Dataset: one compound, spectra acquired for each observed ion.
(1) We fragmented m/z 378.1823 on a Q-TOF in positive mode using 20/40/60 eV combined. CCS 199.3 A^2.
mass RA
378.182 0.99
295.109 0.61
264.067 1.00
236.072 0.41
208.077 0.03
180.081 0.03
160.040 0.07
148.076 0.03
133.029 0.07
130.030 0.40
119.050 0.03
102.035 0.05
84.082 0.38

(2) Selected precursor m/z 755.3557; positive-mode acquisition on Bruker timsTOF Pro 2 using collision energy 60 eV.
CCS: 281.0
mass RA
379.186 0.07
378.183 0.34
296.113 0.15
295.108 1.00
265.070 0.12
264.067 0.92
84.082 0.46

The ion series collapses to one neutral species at 377.1750 from 378.1823 as [M+H]+, 377.1742 from 755.3557 as [2M+H]+.
Formula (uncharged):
C22H23N3O3
Annotate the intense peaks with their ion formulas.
from the [M+H]+ precursor, 295.109 C17H15N2O3+; 264.067 C16H10NO3+; 236.072 C15H10NO2+; 130.030 C8H4NO+; 84.082 C5H10N+
Predicted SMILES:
CN(C(=O)c1cccc(CN2C(=O)c3ccccc3C2=O)c1)C1CCNCC1
